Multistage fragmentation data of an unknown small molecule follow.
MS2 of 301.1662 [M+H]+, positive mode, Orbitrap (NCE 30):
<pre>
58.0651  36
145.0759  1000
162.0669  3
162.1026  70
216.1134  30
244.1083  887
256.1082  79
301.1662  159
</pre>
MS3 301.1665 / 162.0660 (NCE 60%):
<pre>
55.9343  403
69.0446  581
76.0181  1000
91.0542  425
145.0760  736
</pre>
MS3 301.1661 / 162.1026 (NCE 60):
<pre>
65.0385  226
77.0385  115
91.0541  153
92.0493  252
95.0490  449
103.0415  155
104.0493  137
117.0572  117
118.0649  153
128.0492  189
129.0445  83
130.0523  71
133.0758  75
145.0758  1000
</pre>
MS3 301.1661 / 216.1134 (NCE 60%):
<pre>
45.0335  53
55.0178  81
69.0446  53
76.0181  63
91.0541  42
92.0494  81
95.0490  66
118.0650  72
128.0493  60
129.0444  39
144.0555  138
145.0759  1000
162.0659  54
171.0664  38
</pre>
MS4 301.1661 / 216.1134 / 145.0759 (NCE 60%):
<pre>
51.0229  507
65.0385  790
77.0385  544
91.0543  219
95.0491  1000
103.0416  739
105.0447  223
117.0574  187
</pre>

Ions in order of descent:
C16H21N4O2+, minus C7H9NO2 gives C9H12N3+
C16H21N4O2+, minus C4H7NO gives C12H14N3O+, minus C3H5NO gives C9H9N2+
1. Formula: C16H20N4O2
2. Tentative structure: CCN1CC(C(=O)NCc2nc3ccccc3n2C)CC1=O
